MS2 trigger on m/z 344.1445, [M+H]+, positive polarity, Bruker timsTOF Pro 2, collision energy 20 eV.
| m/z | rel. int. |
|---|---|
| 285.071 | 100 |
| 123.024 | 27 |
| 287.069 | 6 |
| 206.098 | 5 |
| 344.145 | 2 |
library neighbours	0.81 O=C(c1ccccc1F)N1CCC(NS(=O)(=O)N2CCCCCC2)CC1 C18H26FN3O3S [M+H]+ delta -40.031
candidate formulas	C13H16F3N7O (+1.1 ppm), C15H22FN3O3S (+1.8 ppm), C7H18F5N7O3 (-5.6 ppm), C10H20F3N7OS (-8.7 ppm), C11H24ClFN5O2P (+9.3 ppm); 59 CHNOPSFCl formulas within 10 ppm
formula	C15H22FN3O3S
fragments	285.071 C12H14FN2O3S+, 206.098 C12H13FNO+, 123.024 C7H4FO+
rdbe	6
smiles	CCN(C)S(=O)(=O)NC1CCN(C(=O)c2ccccc2F)CC1
